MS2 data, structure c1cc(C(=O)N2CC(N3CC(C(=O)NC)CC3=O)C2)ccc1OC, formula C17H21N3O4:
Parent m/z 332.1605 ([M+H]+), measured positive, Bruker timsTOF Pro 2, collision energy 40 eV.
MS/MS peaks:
abundant [> 30 %]: 135.0447 [C8H7O2+], 199.1077, 126.0551 [C6H8NO2+] | less abundant [5–30 %]: 265.1449, 140.0683, 140.0720 [C7H10NO2+], 96.0804 [C6H10N+], 195.0904, 168.0838, 114.0533, 124.0858, 224.1199 [C14H14N3+], 213.0994, 86.0590 [C4H8NO+], 168.0774, 77.0373, 124.0902, 107.0691, 155.0792, 126.0518
